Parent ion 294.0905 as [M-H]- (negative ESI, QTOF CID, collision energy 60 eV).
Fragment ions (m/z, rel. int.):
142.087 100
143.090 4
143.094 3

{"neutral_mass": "295.0975", "precursor_ion": "C15H17ClNO3-", "formula": "C15H18ClNO3", "groups": "carboxylic acid, amide, benzene ring, aryl chloride", "smiles": "O=C(Cc1ccc(Cl)cc1)NC1(C(=O)O)CCCCC1"}
